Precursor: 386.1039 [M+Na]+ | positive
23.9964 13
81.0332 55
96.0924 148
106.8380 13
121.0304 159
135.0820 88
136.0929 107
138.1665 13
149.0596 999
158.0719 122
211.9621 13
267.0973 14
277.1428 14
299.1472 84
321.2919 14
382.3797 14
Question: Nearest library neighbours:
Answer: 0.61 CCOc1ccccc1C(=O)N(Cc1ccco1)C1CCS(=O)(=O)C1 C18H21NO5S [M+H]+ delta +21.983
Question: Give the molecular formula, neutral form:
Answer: C18H21NO5S
Question: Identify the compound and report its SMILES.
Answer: c1ccc(CN(C(=O)c2ccc(OCC)cc2)C2CCS(=O)(=O)C2)o1
Question: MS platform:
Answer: Bruker timsTOF Pro 2
Question: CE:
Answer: 40 eV
Question: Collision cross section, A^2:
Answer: 197.8
